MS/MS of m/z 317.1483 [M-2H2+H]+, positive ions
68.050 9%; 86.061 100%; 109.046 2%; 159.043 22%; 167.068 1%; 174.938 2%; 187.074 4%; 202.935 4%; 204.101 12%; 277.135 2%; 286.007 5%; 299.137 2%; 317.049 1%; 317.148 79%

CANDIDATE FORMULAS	C17H24N2O4 (-4.0 ppm), C20H26ClF (+5.1 ppm), C17H30ClFS (-5.5 ppm), C10H21F5N6 (-7.7 ppm), C16H29ClO4 (-9.7 ppm); 26 CHNOPSFCl formulas within 10 ppm
FORMULA	C17H24N2O4
SMILES	Cc1cc(C)cc(OCC(=O)N2CCN(CCC(=O)O)CC2)c1
NAME	3-{4-[2-(3,5-dimethylphenoxy)acetyl]piperazin-1-yl}propanoic acid
INSTRUMENT	Bruker timsTOF Pro 2
COLLISION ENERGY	20/40/60 eV combined
CCS	167.4
